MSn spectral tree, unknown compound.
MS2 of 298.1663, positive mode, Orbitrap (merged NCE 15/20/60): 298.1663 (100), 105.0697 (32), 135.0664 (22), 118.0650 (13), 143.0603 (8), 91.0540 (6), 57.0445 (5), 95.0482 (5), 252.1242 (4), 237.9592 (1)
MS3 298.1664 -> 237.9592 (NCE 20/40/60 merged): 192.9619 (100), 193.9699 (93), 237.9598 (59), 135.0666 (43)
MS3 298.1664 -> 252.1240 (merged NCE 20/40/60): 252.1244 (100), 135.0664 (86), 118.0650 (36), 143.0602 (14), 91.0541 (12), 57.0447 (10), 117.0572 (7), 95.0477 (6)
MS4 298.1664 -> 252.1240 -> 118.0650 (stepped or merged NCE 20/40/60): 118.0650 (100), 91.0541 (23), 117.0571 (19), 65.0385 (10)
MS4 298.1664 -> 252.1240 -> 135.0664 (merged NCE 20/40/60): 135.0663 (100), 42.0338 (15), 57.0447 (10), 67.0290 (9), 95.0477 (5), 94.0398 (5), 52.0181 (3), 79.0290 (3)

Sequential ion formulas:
C16H20N5O+ -(C2H6O)-> C14H14N5+ -(C6H6N4)-> C8H8N+
C16H20N5O+ -(C2H6O)-> C14H14N5+ -(C8H7N)-> C6H7N4+
ADDUCT: [M+H]+
FORMULA: C16H19N5O
SMILES: c1(CNc2ccc3nc(C)nn3n2)ccccc1COCC
